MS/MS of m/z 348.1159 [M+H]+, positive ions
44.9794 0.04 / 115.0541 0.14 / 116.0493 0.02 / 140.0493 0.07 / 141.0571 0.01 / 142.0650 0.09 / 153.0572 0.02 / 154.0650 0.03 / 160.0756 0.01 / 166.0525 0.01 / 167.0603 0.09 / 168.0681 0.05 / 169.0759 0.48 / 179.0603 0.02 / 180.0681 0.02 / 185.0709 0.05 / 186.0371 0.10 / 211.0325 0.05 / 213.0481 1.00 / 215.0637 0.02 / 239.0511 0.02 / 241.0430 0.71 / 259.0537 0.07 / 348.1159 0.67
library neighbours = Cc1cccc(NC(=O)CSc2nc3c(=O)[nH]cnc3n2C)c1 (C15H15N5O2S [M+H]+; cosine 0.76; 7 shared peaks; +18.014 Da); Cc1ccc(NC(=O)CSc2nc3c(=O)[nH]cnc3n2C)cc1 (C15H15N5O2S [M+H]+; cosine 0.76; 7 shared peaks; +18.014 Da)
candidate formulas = C12H18F5N3OS (-1.3 ppm), C20H17N3OS (-1.8 ppm), C14H16F3N3O4 (-1.9 ppm), C9H22FN5O4S2 (-3.2 ppm), C12H16ClF2N7O (+3.8 ppm); 38 CHNOPSFCl formulas within 5 ppm
formula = C20H17N3OS
groups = amide; benzene ring; pyridine; thiophene
smiles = Cc1cccc2cc3c(N)c(C(=O)NCc4ccccc4)sc3nc12
instrument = Orbitrap ID-X, MSn scans merged into one pseudo-MS2
collision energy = merged NCE 20/40/45/60
